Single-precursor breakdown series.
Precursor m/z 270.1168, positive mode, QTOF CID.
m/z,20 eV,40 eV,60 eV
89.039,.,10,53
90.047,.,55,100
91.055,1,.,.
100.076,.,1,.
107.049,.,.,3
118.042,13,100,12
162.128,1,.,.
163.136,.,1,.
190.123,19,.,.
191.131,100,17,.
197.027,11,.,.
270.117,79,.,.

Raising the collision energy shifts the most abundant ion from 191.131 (C12H17NO+) to 90.047 (C7H6+).
adduct: [M+H]+
fragments: 197.027 C9H9O3S+, 191.131 C12H17NO+, 190.123 C12H16NO+, 118.042 C8H6O+, 90.047 C7H6+, 89.039 C7H5+
formula: C13H19NO3S
smiles: CCN(CC)C(=O)c1ccc(CS(C)(=O)=O)cc1
